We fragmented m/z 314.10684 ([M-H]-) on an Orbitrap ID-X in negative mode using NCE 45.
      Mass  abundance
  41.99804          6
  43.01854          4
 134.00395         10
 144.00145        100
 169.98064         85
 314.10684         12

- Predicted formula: C14H19ClFN3O2
- Formula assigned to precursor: C14H18ClFN3O2-
- What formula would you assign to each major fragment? 43.01854 C2H3O-, 41.99804 CNO-
- Key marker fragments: 41.99804 = cyanate
- 2D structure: CC(O)CN1CCN(C(=O)Nc2cc(F)cc(Cl)c2)CC1
